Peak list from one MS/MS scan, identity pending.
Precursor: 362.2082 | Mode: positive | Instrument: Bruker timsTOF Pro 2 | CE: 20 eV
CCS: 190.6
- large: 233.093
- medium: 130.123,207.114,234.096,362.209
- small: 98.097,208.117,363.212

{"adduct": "[M+H]+", "neutral_mass": "361.2002", "precursor_ion": "C19H28N3O4+", "fragments": "233.093 C12H13N2O3+; 207.114 C11H15N2O2+; 130.123 C7H16NO+", "formula": "C19H27N3O4", "rdbe": "8", "groups": "ester, methoxy, urea, pyridine", "smiles": "COC(=O)c1ccc(CNC(=O)NC2CCCCC2OC)nc1C1CC1"}
